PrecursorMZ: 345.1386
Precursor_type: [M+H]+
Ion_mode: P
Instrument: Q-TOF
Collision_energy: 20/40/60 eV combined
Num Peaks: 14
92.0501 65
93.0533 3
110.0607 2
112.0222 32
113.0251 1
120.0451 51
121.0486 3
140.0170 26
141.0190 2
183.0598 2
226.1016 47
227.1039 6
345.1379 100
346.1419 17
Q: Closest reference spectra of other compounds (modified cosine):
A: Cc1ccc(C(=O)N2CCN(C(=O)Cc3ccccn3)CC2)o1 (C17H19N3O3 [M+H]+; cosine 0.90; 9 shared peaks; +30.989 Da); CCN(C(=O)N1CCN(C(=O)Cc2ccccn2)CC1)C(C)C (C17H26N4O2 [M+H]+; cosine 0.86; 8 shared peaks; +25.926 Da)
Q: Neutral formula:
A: C17H20N4O2S
Q: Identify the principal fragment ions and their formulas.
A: 226.1016 C10H16N3OS+, 120.0451 C7H6NO+, 92.0501 C6H6N+
Q: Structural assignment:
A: CCc1ncc(C(=O)N2CCN(C(=O)Cc3ccccn3)CC2)s1
